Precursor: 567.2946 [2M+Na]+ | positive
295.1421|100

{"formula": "C16H20N2O2", "precursor_ion": "C32H40N4NaO4+", "instrument": "Bruker timsTOF Pro 2", "collision_energy": "40 eV", "ccs": "240.0"}
